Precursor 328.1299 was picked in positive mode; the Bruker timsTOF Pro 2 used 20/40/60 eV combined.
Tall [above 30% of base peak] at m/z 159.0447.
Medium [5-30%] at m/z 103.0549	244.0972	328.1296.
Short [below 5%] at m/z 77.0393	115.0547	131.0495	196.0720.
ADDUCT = [M+H]+
FORMULA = C17H17N3O4
SMILES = Cc1noc(C2CC(O)CN2C(=O)c2oc3ccccc3c2C)n1
